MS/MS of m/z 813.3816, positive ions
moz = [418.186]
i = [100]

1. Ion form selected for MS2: [2M+Na]+
2. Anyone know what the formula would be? C21H25N5O3
3. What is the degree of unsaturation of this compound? 12
4. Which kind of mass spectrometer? Bruker timsTOF Pro 2
5. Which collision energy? 60 eV
6. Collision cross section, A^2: 266.9
